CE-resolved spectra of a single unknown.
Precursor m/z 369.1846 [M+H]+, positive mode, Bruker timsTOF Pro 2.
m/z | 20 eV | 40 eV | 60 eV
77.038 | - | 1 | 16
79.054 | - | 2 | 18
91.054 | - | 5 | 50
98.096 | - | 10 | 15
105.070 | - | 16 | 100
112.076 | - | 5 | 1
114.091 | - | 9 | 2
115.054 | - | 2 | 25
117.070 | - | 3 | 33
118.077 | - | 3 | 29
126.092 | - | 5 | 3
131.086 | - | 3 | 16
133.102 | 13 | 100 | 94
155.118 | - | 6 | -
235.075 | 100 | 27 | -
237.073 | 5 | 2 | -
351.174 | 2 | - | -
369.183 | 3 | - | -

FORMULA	C18H28N2O4S
SMILES	Cc1cc(C)c(C)c(S(=O)(=O)NCC(=O)N2CC(C)OC(C)C2)c1C
